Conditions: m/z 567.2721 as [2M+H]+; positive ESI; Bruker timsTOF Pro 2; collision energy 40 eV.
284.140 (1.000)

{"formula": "C16H17N3O2", "precursor_ion": "C32H35N6O4+", "fragments": "284.140 C16H18N3O2+"}
